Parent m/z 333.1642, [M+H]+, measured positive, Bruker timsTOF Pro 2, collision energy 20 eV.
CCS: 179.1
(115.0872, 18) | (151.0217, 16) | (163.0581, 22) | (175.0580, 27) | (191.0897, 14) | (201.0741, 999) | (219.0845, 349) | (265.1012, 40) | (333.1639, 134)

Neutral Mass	332.1558
Candidate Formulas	C8H25FN8OS2 (-2.3 ppm), C18H24N2O2S (+3.2 ppm), C13H24F4N2OS (+7.2 ppm), C23H24S (-8.9 ppm); 51 CHNOPSFCl formulas within 10 ppm
Formula	C18H24N2O2S
Fragments	265.1012 C13H17N2O2S+, 219.0845 C13H15OS+, 201.0741 C13H13S+
Smiles	c1(C)ccc(SC2CCCC2)c(C(=O)N2CCC(C(N)=O)C2)c1
Name	1-[2-(cyclopentylsulfanyl)-5-methylbenzoyl]pyrrolidine-3-carboxamide
